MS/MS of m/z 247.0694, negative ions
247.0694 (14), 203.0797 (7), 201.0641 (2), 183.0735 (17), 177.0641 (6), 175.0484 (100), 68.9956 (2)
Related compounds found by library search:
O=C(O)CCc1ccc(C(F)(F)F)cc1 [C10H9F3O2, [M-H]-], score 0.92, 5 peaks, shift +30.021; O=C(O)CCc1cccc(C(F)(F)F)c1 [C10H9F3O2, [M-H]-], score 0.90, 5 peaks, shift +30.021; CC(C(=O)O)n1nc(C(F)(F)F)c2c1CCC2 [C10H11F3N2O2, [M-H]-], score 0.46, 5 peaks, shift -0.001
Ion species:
[M-H]-
Theoretical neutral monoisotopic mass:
248.0773
What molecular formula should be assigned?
C10H11F3N2O2
SMILES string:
CC(C(=O)O)n1nc(C(F)(F)F)cc1C1CC1
Which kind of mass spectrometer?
Orbitrap ID-X
Which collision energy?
NCE 20%
